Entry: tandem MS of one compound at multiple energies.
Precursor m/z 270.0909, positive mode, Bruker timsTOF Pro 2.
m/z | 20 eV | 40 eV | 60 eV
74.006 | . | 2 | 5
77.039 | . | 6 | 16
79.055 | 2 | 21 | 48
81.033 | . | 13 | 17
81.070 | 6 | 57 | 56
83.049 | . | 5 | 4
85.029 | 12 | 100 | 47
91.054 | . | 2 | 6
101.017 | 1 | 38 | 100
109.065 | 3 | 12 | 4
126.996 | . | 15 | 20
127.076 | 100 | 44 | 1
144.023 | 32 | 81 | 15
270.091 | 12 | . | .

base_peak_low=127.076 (C7H11O2+); base_peak_high=101.017 (C3H5N2S+)
Adduct	[M+H]+
Fragments	144.023 C4H6N3OS+, 127.076 C7H11O2+, 126.996 C4H3N2OS+, 109.065 C7H9O+, 101.017 C3H5N2S+, 85.029 C4H5O2+, 81.070 C6H9+, 81.033 C5H5O+
Formula	C11H15N3O3S
Smiles	NC(=O)c1cnc(NC(=O)CCC2CCCO2)s1
